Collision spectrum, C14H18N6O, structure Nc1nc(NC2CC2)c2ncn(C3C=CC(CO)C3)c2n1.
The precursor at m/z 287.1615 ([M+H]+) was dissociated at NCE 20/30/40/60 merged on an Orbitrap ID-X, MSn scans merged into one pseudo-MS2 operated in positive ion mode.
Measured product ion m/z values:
- tall (above 30% of base peak): 191.104 [C8H11N6+]
- medium (5-30%): 58.065 [C3H8N+]; 79.054 [C6H7+]; 107.035; 108.043; 109.051; 134.046 [C5H4N5+]; 150.065 [C5H6N6+]; 174.077 [C8H8N5+]; 287.161 [C14H19N6O+]
- short (below 5%): 149.082; 164.093
